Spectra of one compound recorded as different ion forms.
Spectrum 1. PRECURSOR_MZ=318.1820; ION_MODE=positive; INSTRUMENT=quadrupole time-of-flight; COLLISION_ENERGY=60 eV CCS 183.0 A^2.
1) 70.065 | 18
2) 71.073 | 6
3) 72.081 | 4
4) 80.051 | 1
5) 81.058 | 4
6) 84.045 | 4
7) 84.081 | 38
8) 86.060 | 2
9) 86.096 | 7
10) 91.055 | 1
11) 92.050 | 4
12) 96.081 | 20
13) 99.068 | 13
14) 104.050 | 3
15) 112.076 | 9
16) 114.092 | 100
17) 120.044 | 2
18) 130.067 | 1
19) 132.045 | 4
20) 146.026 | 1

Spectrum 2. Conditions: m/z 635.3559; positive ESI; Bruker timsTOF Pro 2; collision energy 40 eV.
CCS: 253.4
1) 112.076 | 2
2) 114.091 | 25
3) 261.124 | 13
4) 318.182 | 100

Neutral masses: 317.1747 from 318.1820 as [M+H]+; 317.1743 from 635.3559 as [2M+H]+.
Q: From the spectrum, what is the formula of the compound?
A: C17H23N3O3
Q: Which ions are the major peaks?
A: from the [M+H]+ precursor, 114.092 C6H12NO+, 99.068 C5H9NO+, 96.081 C6H10N+, 84.081 C5H10N+, 70.065 C4H8N+
Q: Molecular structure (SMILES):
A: CC1CN(CC(=O)Nc2cccc(C(=O)NC3CC3)c2)CCO1
